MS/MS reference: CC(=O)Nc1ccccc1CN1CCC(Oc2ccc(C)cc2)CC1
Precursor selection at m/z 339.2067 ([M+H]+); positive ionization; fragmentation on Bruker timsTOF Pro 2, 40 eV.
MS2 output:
106.066 100 C7H8N+
148.076 77 C9H10NO+
84.081 11 C5H10N+
130.065 8 C9H8N+
192.139 5 C12H18NO+
Ion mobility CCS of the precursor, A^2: 187.6
